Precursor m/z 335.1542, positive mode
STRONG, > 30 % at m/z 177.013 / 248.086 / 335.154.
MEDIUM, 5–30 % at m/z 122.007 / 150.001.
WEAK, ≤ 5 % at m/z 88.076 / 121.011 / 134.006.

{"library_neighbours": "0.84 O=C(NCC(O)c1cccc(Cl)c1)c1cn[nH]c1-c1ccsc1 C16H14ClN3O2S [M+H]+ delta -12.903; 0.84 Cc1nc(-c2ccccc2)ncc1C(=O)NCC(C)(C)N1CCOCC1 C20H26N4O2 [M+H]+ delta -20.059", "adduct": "[M+H]+", "neutral_mass": "334.1463", "formula": "C16H22N4O2S", "groups": "amide; tertiary amine; morpholine; thiophene; pyrazole", "smiles": "s1ccc(-c2n[nH]cc2C(=O)NCC(C)(C)N2CCOCC2)c1", "name": "N-[2-methyl-2-(morpholin-4-yl)propyl]-3-(thiophen-3-yl)-1H-pyrazole-4-carboxamide", "instrument": "Bruker timsTOF Pro 2", "collision_energy": "stepped 20/40/60 eV", "ccs": "178.7"}
